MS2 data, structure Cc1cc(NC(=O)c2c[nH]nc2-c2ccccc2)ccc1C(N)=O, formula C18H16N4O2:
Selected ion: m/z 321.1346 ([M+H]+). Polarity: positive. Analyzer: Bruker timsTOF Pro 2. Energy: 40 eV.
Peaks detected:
strong (>30%): 171.056
medium (5-30%): 93.058 108.081 134.061 144.045
weak (<5%): 106.066 116.050 145.076
